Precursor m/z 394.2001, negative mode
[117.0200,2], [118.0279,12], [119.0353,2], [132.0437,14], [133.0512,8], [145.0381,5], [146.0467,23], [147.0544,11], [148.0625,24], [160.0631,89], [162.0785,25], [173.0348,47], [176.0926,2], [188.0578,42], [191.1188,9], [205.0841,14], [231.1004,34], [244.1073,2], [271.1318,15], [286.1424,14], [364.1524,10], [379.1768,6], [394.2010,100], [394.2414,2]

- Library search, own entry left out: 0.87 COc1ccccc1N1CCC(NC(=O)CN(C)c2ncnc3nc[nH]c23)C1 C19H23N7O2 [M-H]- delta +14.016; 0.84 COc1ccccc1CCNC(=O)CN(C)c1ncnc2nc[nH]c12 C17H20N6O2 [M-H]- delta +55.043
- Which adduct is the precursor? [M-H]-
- Which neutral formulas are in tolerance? C17H34FN3O2S2 (-0.7 ppm), C20H25N7O2 (+1.0 ppm), C12H29F4N7OS (-4.2 ppm), C16H30F5NO4 (-5.4 ppm); 58 CHNOPSFCl formulas within 10 ppm
- Formula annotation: C20H25N7O2
- Identify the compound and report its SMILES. COc1ccccc1N1CCC(NC(=O)CN(C)c2ncnc3nc[nH]c23)CC1
- Compound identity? N-[1-(2-methoxyphenyl)piperidin-4-yl]-2-[methyl(7H-purin-6-yl)amino]acetamide
- Which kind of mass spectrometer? Bruker timsTOF Pro 2
- Collision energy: 40 eV
- CCS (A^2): 191.6
